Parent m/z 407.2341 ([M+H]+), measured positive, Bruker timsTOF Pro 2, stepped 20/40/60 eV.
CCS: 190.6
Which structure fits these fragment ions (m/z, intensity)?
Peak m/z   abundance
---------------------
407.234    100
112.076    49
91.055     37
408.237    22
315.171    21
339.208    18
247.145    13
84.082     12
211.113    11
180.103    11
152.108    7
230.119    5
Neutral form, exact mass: 406.2256. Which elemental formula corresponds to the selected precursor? C25H31N2O3+. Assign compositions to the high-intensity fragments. 339.208 C21H27N2O2+; 315.171 C18H23N2O3+; 247.145 C14H19N2O2+; 211.113 C15H15O+; 180.103 C10H14NO2+; 112.076 C6H10NO+; 91.055 C7H7+; 84.082 C5H10N+. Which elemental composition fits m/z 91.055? C7H7+. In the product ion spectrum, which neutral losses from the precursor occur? C7H8 (toluene) to 315.171. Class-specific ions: 91.055 = benzyl/tropylium; 84.082 = tetrahydropyridinium (piperidine type). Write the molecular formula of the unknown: C25H30N2O3. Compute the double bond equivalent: 12. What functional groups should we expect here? amide; benzene ring; piperidine. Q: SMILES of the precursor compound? O=C(NCCc1ccc(OCc2ccccc2)cc1)C1CCN(C(=O)C2CC2)CC1.
